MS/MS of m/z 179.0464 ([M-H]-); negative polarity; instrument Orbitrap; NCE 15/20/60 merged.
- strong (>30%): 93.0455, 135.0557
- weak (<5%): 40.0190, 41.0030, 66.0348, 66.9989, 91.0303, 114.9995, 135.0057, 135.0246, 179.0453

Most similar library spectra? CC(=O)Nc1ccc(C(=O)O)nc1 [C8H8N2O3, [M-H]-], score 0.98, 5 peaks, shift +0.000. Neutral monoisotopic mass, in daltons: 180.0535. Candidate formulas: C8H8N2O3 (+1.0 ppm), C6H10F2N2S (+2.2 ppm). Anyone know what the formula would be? C8H8N2O3. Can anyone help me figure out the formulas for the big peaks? 135.0557 C7H7N2O-; 93.0455 C5H5N2-. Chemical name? 6-Acetamidopicolinic acid. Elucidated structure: CC(=O)Nc1cccc(C(=O)O)n1.
